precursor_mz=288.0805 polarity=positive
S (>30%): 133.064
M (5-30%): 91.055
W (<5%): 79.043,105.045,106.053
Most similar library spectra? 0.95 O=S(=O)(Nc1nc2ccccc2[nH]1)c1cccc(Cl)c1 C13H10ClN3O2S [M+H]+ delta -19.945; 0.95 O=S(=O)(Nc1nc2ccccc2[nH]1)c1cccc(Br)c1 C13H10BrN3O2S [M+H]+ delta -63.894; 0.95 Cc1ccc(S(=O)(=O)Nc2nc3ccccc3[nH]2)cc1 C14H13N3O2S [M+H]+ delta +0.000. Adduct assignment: [M+H]+. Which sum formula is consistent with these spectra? C14H13N3O2S. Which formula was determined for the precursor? C14H14N3O2S+. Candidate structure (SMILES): Cc1ccccc1S(=O)(=O)Nc1nc2ccccc2[nH]1. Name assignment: N-(1H-1,3-benzodiazol-2-yl)-2-methylbenzene-1-sulfonamide. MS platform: Bruker timsTOF Pro 2. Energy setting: 40 eV. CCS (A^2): 160.4.
